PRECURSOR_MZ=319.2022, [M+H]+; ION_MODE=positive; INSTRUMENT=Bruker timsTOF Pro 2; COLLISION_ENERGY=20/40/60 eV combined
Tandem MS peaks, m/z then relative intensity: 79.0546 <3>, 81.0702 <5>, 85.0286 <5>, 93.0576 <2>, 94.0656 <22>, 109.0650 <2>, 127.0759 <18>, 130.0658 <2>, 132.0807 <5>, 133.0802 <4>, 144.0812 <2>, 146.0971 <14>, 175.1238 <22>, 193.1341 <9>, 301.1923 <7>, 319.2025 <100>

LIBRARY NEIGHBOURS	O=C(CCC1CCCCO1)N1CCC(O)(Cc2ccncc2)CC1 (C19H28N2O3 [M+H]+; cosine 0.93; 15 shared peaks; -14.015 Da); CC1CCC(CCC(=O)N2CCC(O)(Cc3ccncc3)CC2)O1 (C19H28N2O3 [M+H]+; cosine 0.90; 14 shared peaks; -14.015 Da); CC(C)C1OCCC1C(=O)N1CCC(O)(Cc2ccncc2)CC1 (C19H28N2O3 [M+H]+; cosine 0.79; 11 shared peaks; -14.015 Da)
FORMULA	C18H26N2O3
SMILES	O=C(CCC1CCCO1)N1CCC(O)(Cc2ccncc2)CC1
